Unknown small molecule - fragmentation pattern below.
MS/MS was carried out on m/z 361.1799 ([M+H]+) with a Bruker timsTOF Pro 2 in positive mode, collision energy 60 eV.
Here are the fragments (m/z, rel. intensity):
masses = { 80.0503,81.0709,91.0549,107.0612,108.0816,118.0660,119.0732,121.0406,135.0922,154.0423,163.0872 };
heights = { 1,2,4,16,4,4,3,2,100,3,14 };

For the [M+H]+ case the neutral comes to 361.1799 - 1.0073 = 360.1726 Da.
Candidates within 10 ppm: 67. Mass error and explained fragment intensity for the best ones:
C14H22F2N6O3 +1.3 ppm, 100%
C17H24N6OS -1.7 ppm, 100%
C19H25ClN4O +2.6 ppm, 100%
C18H25N4O2P +3.1 ppm, 100%
Fragment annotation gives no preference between C19H25ClN4O and C14H22F2N6O3; C19H25ClN4O is the formula (+2.6 ppm, RDBE 9).
Assigned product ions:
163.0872 C9H11N2O+, loss of C10H15ClN2
135.0922 C8H11N2+, loss of C11H15ClN2O
118.0660 C8H8N+, loss of C11H18ClN3O
107.0612 C6H7N2+, loss of C13H19ClN2O
91.0549 C7H7+, loss of C12H19ClN4O; benzyl/tropylium
On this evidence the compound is N-[2-(2-chlorophenyl)-2-(dimethylamino)ethyl]-2-(4,5,6,7-tetrahydro-1H-indazol-3-yl)acetamide (C19H25ClN4O), SMILES [nH]1nc(CC(=O)NCC(c2ccccc2Cl)N(C)C)c2c1CCCC2.
